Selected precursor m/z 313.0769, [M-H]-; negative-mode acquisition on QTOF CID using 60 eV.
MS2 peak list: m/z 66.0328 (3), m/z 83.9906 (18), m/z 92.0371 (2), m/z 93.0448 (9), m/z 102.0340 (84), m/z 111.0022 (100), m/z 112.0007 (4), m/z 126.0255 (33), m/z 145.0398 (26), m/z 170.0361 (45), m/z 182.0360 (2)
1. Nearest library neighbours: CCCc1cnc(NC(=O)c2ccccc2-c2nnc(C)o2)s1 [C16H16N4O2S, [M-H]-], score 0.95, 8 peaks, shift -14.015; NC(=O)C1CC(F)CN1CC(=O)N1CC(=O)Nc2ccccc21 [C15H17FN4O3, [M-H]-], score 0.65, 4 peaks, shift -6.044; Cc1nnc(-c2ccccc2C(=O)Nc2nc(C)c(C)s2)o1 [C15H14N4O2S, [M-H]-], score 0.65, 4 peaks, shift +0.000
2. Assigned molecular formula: C15H14N4O2S
3. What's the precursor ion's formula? C15H13N4O2S-
4. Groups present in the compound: amide; benzene ring; thiazole
5. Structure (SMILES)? CCc1cnc(NC(=O)c2ccccc2-c2nnc(C)o2)s1
